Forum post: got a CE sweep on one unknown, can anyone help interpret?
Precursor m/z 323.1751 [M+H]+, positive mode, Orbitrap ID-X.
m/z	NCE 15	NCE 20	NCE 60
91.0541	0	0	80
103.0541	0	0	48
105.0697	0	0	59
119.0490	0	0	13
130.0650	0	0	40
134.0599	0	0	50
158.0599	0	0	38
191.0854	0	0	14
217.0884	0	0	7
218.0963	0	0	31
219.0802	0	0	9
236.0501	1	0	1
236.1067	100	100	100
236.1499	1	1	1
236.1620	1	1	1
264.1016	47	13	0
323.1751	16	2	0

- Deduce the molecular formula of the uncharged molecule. C20H22N2O2
- Propose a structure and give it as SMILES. CC(C)NC(=O)C(Cc1ccccc1)N1Cc2ccccc2C1=O
